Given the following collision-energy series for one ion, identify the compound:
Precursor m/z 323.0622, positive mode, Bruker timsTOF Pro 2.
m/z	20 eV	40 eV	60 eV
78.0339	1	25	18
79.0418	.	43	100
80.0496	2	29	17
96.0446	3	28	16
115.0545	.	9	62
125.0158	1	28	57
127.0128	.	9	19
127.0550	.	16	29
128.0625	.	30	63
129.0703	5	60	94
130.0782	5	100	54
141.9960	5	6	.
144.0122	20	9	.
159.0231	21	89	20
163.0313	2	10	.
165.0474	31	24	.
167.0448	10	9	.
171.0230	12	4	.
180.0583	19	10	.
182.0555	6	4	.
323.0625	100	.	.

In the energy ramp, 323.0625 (C15H16ClN2O2S+) starts as the base peak and 79.0418 (C5H5N+) ends as it.
{"adduct": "[M+H]+", "formula": "C15H15ClN2O2S", "smiles": "O=S(=O)(NC(c1ccc(Cl)cc1)C1CC1)c1cccnc1", "name": "N-[(4-chlorophenyl)(cyclopropyl)methyl]pyridine-3-sulfonamide"}
